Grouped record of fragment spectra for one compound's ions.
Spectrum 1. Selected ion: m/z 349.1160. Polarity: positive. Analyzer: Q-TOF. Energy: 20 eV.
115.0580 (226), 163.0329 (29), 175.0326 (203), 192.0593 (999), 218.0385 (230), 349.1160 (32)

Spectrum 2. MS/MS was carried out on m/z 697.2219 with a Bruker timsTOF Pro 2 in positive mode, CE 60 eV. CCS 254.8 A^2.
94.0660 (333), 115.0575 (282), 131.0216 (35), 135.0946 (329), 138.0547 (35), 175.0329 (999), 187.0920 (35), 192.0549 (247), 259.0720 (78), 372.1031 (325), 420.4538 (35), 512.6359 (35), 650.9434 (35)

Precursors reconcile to 348.1087 from 349.1160 as [M+H]+, 348.1073 from 697.2219 as [2M+H]+.
FORMULA	C16H20N4OS2
FRAGMENTS	from the [2M+H]+ precursor, 175.0329 C9H7N2S+; 115.0575 C6H11S+; 94.0660 C6H8N+
SMILES	CC1(CNC(=O)NCc2nnc(-c3ccccc3)s2)CCCS1
